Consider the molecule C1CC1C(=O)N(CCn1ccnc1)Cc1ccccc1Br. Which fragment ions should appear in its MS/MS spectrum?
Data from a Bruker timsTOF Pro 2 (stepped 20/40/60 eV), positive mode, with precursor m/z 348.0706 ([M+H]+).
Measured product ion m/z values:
over 30%: 168.966,280.034
5 to 30%: 89.039,90.047
CCS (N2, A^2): 168.5
